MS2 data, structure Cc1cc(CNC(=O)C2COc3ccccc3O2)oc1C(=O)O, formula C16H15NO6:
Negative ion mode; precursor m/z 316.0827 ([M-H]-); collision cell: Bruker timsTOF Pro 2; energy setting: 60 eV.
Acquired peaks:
  109.0290/100
  108.0212/34
  107.0370/34
  134.0244/29
  108.0449/17
  118.0286/6
  81.0343/5
  91.0185/3
  83.0500/2
CCS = 168.2
